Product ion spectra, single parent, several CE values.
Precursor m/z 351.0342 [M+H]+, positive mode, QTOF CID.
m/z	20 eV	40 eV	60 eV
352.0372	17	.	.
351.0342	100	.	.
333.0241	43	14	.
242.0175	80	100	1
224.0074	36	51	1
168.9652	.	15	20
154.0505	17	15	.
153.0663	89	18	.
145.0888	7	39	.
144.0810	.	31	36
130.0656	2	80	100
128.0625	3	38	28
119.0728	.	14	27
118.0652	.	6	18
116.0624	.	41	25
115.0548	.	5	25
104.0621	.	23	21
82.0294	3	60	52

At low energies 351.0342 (C15H16BrN2O3+) dominates the spectrum; 130.0656 (C9H8N+) does so at high energies.
Which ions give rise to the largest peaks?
333.0241 C15H14BrN2O2+, 242.0175 C10H13BrNO+, 224.0074 C10H11BrN+, 168.9652 C7H6Br+, 154.0505 C7H8NO3+, 153.0663 C7H9N2O2+, 145.0888 C10H11N+, 144.0810 C10H10N+
What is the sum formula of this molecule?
C15H15BrN2O3
Enter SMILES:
O=C(Cc1ccon1)N1CCOC(c2cccc(Br)c2)C1
